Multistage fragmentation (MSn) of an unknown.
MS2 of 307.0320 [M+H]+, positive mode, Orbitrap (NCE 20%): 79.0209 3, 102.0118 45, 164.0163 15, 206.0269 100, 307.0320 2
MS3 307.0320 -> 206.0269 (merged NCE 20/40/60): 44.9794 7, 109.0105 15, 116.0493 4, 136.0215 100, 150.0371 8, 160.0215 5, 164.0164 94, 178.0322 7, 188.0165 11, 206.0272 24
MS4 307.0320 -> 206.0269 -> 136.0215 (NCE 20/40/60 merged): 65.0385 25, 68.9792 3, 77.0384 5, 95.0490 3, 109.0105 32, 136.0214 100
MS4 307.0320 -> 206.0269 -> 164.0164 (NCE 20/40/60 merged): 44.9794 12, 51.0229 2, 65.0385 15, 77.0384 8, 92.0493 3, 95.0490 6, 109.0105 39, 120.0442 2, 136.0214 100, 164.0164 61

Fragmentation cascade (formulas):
C12H11N4O2S2+ -(C2H3N3S)-> C10H8NO2S+ -(C3H2O2)-> C7H6NS+
C12H11N4O2S2+ -(C2H3N3S)-> C10H8NO2S+ -(C2H2O)-> C8H6NOS+
1. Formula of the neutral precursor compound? C12H10N4O2S2
2. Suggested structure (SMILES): O=C(CC1Sc2ccccc2NC1=O)Nc1nncs1
